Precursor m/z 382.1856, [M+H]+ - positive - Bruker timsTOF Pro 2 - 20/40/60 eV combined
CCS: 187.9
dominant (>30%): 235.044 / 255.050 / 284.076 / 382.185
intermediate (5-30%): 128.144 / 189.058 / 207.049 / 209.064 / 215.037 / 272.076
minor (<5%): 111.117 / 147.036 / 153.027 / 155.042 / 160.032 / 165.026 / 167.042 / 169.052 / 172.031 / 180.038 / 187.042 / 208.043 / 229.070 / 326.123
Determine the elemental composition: C18H22F3N5O. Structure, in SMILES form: CC(C)C1N(C(=O)Nc2ccn(-c3ncccc3C(F)(F)F)n2)CC1(C)C.
